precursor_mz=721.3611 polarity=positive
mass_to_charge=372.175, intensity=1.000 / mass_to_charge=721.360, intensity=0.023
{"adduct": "[2M+Na]+", "formula": "C20H25F2NO2", "instrument": "Bruker timsTOF Pro 2", "collision_energy": "stepped 20/40/60 eV", "ccs": "267.7"}
